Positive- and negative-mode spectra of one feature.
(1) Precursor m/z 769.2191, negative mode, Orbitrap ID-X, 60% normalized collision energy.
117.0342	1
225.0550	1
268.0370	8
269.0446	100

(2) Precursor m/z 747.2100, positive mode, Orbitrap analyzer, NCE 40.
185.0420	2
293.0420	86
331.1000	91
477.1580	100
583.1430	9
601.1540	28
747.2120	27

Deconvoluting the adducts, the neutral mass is 724.2209 from 769.2191 as [M+HCOO]-; 724.2208 from 747.2100 as [M+Na]+.
1. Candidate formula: C33H40O18
2. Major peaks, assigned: from the [M+HCOO]- precursor, 269.0446 C15H9O5-; 268.0370 C15H8O5-
3. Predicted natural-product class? Shikimates and Phenylpropanoids / Flavonoids
4. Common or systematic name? Ligustroflavone
5. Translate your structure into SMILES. CC1OC(OCC2OC(Oc3cc(O)c4c(=O)cc(-c5ccc(O)cc5)oc4c3)C(OC3OC(C)C(O)C(O)C3O)C(O)C2O)C(O)C(O)C1O
6. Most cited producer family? Oleaceae
